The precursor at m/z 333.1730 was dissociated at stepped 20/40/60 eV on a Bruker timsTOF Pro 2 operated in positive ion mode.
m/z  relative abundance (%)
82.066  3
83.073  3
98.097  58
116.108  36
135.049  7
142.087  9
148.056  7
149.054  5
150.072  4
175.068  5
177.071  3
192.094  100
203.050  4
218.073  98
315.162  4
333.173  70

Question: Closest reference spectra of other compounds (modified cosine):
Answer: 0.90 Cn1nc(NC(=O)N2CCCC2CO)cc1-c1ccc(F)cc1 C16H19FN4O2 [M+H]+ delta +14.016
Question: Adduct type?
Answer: [M+H]+
Question: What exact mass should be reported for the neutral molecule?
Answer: 332.1649
Question: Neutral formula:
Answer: C17H21FN4O2
Question: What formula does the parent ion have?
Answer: C17H22FN4O2+
Question: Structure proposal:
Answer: CC(O)C1CCCN1C(=O)Nc1cc(-c2ccc(F)cc2)n(C)n1
